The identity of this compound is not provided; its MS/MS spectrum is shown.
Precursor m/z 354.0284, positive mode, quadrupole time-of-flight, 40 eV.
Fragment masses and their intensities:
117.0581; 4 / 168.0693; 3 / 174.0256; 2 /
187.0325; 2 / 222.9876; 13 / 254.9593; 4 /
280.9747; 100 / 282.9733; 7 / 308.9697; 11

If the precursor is [M+H]+, then M = 354.0284 - 1.0073 = 353.0211 Da.
The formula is C14H16BrN3OS (+3.9 ppm, RDBE 8).
Fragment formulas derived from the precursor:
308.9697 C12H10BrN2OS+, loss of dimethylamine or ethylamine (C2H7N)
280.9747 C11H10BrN2S+, loss of C3H7NO
254.9593 C9H8BrN2S+, loss of C5H9NO
222.9876 C9H8BrN2+, loss of C5H9NOS
Portions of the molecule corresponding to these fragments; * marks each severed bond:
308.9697 *C(=O)C(C)Sc1nccn1-c1ccc(Br)cc1
280.9747 *C(C)Sc1nccn1-c1ccc(Br)cc1
254.9593 *Sc1nccn1-c1ccc(Br)cc1
222.9876 *c1nccn1-c1ccc(Br)cc1
Confirmed: CC(Sc1nccn1-c1ccc(Br)cc1)C(=O)N(C)C (C14H16BrN3OS).
